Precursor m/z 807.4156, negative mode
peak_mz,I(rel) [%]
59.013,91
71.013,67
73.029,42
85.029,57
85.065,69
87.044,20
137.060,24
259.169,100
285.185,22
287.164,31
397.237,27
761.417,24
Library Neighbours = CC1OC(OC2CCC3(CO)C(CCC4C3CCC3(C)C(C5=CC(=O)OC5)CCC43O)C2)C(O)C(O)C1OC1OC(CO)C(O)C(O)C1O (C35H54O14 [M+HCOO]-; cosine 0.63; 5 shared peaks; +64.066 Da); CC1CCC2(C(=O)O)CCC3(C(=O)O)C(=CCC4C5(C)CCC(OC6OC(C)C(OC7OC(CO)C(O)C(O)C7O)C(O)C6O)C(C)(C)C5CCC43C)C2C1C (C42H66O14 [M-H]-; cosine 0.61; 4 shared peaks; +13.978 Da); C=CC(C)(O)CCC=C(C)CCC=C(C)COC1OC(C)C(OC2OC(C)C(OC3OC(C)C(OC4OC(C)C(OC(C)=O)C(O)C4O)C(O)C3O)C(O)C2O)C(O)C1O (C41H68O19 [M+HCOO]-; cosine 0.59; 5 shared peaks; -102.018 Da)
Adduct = [M+HCOO]-
Neutral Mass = 762.4190
Formula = C41H62O13
Fragments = 259.169 C17H23O2-, 85.065 C5H9O-, 85.029 C4H5O2-, 71.013 C3H3O2-, 59.013 C2H3O2-
Diagnostic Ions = 59.013 = acetate or sugar cross-ring ion
Rdbe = 11
Class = Lipids and lipid-like molecules > Steroids and steroid derivatives
Smiles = CC(C)C1=CC(=O)C(C)(C2C(O)CC3(C)C4CC=C5C(CCC(OC6OCC(O)C(O)C6OC6OC(C)C(O)C(O)C6O)C5(C)C)C4(C)C(=O)CC23C)O1
Name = Picfeltarraenin IA
Reported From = Picria felterrae
Instrument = Orbitrap ID-X
Collision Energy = stepped or merged NCE 20/30/60
